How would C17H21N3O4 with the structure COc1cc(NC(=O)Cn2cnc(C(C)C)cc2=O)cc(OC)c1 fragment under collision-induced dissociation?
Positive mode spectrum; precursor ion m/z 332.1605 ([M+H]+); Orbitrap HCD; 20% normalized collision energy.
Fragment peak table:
+++ > 30 %: 332.1597 [C17H22N3O4+]
++ 5–30 %: 139.0863 [C7H11N2O+], 179.0812 [C9H11N2O2+], 194.0808 [C10H12NO3+]
+ ≤ 5 %: 154.0859 [C8H12NO2+]
